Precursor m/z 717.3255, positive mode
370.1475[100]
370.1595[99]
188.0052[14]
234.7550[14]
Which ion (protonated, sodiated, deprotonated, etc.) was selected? [2M+Na]+. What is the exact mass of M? 347.1667. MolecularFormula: C18H25N3O2S. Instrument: Bruker timsTOF Pro 2. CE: 40/60 eV combined. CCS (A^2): 279.0.
